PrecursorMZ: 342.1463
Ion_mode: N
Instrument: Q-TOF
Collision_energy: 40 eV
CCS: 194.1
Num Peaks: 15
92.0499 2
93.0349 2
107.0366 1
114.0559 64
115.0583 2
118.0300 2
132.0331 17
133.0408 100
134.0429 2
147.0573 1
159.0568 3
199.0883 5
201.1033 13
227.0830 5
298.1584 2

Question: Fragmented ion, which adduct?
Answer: [M-H]-
Question: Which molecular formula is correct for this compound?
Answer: C18H21N3O4
Question: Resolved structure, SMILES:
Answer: C1CN(c2nc3ccccc3o2)CCC1C(=O)N1CCCC1C(=O)O
